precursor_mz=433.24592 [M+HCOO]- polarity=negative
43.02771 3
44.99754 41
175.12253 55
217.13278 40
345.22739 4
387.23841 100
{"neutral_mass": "388.2474", "formula": "C21H32N4O3", "groups": "amide; tertiary amine; aniline nitrogen; benzene ring; piperidine; morpholine", "smiles": "C(=O)(NCCCN1CCOCC1)c1ccc(NC(C)=O)cc1N1CCCCC1", "name": "4-ACETAMIDO-N-[3-(MORPHOLIN-4-YL)PROPYL]-2-(PIPERIDIN-1-YL)BENZAMIDE", "instrument": "Orbitrap ID-X", "collision_energy": "merged NCE 15/20/60"}
